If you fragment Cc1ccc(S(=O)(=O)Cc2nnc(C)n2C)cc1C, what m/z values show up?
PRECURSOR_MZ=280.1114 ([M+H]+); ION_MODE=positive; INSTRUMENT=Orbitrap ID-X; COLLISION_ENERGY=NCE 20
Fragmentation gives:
• 110.0710	6 C5H8N3+
• 111.0788	55 C5H9N3+
• 126.0659	22
• 128.0815	9
• 153.0365	8 C8H9OS+
• 195.0219	2
• 280.1110	100 C13H18N3O2S+
